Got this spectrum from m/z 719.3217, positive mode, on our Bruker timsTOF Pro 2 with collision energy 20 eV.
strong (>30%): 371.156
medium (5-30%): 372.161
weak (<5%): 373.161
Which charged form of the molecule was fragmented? [2M+Na]+. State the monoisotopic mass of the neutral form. 348.1661. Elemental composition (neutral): C16H23F3N2O3.
